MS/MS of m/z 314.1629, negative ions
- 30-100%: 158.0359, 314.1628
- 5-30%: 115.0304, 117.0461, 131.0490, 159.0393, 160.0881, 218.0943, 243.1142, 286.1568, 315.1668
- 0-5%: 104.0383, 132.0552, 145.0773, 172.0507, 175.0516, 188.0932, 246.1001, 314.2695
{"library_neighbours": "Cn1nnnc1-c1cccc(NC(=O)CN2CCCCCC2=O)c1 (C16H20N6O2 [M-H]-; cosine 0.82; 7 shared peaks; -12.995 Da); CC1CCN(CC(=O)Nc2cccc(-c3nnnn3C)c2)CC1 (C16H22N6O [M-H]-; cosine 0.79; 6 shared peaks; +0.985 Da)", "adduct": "[M-H]-", "candidate_formulas": "C16H21N5O2 (+2.1 ppm), C12H26FNO7 (+2.7 ppm), C11H27FN3O4P (-6.8 ppm), C14H20F3N5 (+9.8 ppm); 24 CHNOPSFCl formulas within 10 ppm", "formula": "C16H21N5O2", "precursor_ion": "C16H20N5O2-", "fragments": "246.1001 C11H12N5O2-", "smiles": "CCn1nnnc1-c1cccc(NC(=O)COC2CCCC2)c1", "name": "2-(cyclopentyloxy)-N-[3-(1-ethyl-1H-1,2,3,4-tetrazol-5-yl)phenyl]acetamide", "instrument": "Bruker timsTOF Pro 2", "collision_energy": "stepped 20/40/60 eV", "ccs": "180.1"}
